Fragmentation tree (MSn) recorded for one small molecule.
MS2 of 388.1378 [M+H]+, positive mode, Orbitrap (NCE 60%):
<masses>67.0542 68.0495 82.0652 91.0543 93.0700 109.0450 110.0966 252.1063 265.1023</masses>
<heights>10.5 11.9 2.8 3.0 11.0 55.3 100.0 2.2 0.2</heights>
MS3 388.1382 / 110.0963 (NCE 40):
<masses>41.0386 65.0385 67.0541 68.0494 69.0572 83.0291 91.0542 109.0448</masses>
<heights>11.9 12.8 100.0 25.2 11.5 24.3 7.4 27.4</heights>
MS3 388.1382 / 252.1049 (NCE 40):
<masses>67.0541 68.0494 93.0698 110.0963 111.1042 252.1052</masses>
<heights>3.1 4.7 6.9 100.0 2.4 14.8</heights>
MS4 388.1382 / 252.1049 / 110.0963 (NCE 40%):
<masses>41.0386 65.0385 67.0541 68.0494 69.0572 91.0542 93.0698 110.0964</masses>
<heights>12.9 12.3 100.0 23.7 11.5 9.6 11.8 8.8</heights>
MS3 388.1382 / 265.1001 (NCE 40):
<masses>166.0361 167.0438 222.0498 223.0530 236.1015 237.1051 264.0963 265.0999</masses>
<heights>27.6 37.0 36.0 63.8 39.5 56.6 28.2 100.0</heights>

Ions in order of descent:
C21H23FNO3S+, minus C14H11FO3S gives C7H12N+
C21H23FNO3S+, minus C8H5FO gives C13H18NO2S+, minus C6H6O2S gives C7H12N+
What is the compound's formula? C21H22FNO3S
Q: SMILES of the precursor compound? O=C(Cc1ccc(F)cc1)N1C2CCC1CC(S(=O)(=O)c1ccccc1)C2
